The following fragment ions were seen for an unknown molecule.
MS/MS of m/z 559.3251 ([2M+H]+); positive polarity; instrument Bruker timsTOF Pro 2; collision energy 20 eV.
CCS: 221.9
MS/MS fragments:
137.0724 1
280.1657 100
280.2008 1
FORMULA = C14H21N3O3
SMILES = CCc1nn(C)cc1C(=O)N1CCOC2(CCOC2)C1
